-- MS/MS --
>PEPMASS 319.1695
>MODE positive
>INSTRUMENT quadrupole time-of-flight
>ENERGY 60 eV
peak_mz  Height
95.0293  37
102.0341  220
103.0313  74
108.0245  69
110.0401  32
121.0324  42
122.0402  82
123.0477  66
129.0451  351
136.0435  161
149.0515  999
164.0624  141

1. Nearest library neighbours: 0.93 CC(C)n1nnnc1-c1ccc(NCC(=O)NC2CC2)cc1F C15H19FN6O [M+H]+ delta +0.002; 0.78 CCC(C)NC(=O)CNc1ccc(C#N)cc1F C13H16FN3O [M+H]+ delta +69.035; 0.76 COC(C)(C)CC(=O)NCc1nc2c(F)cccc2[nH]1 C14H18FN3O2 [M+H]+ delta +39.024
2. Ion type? [M+NH4]+
3. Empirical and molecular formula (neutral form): C14H23NO4S
4. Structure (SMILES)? CC1=C(C)CN(S(=O)(=O)CC2CC3COCC3O2)CC1
